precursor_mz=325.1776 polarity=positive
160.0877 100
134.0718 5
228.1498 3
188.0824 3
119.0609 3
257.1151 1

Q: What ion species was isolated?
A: [M+H]+
Q: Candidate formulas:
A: C19H23F3O (+0.7 ppm), C17H20N6O (+1.4 ppm), C16H30ClFOS (+4.1 ppm), C22H22F2 (+4.2 ppm); 35 CHNOPSFCl formulas within 10 ppm
Q: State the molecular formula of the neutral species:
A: C17H20N6O
Q: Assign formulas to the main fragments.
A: 228.1498 C14H18N3+, 160.0877 C9H10N3+, 134.0718 C7H8N3+
Q: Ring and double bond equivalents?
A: 11
Q: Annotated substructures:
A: amide; benzene ring; imidazole
Q: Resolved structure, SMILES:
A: CC(C(=O)Nc1nc2ccccc2n1C1CCCC1)n1cncn1
Q: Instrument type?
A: Bruker timsTOF Pro 2
Q: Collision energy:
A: 40 eV
Q: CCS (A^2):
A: 176.9
